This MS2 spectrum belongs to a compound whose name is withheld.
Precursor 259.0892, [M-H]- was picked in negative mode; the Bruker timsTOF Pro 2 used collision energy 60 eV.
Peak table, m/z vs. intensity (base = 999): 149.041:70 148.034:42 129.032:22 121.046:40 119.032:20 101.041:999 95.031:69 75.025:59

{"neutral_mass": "260.0961", "precursor_ion": "C14H12FN2O2-", "fragments": "149.041 C9H6FO-; 148.034 C9H5FO-; 121.046 C8H6F-; 95.031 C6H4F-", "formula": "C14H13FN2O2", "rdbe": "9", "groups": "amide; nitrile; benzene ring; aryl fluoride", "smiles": "CC(C#N)CNC(=O)C1=Cc2cc(F)ccc2OC1"}
